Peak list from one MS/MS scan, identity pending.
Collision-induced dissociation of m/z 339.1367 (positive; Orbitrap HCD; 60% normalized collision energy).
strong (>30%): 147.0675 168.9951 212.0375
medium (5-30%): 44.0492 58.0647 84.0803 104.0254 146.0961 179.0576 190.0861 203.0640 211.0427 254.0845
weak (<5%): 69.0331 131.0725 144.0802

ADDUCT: [M+H]+
PRECURSOR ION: C16H23N2O4S+
FRAGMENTS: 254.0845 C12H16NO3S+; 212.0375 C9H10NO3S+; 211.0427 C10H11O3S+; 168.9951 C7H5O3S+; 147.0675 C9H9NO+; 146.0961 C10H12N+; 58.0647 C3H8N+; 44.0492 C2H6N+
FORMULA: C16H22N2O4S
RDBE: 7
SMILES: CC(C)S(=O)(=O)c1cccc(C(=O)N2CCNC(=O)C2(C)C)c1
